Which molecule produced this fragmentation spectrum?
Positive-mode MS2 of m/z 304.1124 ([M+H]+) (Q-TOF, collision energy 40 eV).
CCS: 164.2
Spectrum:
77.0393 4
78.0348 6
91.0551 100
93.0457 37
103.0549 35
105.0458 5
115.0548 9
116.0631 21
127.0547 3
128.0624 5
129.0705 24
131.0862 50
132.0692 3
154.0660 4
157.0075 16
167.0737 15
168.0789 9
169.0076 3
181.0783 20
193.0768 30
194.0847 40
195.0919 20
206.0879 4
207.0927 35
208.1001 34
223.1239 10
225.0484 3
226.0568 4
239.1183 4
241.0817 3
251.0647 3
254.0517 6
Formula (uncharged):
C15H17N3O2S
Inferred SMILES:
NS(=O)(=O)c1cccnc1NCC1(c2ccccc2)CC1
